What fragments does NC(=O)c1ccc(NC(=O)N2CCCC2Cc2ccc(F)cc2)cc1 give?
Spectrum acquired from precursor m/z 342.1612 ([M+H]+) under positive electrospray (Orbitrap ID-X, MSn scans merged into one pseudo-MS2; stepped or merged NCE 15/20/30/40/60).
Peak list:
high (>30%): 109.0447 [C7H6F+],180.1183 [C11H15FN+],206.0976 [C12H13FNO+],342.1608 [C19H21FN3O2+]
mid (5-30%): 70.0650 [C4H8N+],82.0650 [C5H8N+],83.0292,120.0443 [C7H6NO+],135.0603 [C9H8F+],146.0236 [C8H4NO2+],163.0503 [C8H7N2O2+],163.0918 [C11H12F+],188.0871 [C12H11FN+]
low (<5%): 90.0338 [C6H4N+],115.0542 [C9H7+],161.0761 [C11H10F+]
